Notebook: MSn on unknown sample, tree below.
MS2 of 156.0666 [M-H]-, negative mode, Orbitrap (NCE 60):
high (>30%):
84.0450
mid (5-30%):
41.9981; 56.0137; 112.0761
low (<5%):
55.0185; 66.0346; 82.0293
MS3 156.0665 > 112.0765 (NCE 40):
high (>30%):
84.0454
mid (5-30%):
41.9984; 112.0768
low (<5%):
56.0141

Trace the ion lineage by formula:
C7H10NO3- -(CO2)-> C6H10NO-
Formula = C7H11NO3
Smiles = CNC(=O)C1(C(=O)O)CCC1
